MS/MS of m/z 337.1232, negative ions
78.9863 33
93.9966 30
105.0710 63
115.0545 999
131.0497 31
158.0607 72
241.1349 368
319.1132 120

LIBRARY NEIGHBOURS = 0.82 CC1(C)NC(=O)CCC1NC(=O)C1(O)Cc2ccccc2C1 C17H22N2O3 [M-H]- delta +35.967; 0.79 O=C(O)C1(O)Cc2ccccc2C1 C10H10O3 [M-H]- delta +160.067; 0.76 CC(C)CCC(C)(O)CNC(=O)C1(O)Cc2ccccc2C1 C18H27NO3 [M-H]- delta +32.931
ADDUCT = [M-H]-
FORMULA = C16H22N2O4S
SMILES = CS(=O)(=O)N1CCC(CNC(=O)C2(O)Cc3ccccc3C2)C1
NAME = 2-hydroxy-N-[(1-methanesulfonylpyrrolidin-3-yl)methyl]-2,3-dihydro-1H-indene-2-carboxamide
INSTRUMENT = Bruker timsTOF Pro 2
COLLISION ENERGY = 40 eV
CCS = 179.7
